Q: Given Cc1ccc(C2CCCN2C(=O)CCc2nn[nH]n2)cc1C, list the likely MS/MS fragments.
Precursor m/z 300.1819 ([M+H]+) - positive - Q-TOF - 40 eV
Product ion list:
159.117 100
157.101 8
144.094 69
143.085 7
142.077 7
131.086 32
129.070 26
125.046 25
119.085 27
117.070 18
105.070 24
91.054 6
CCS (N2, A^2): 173.4
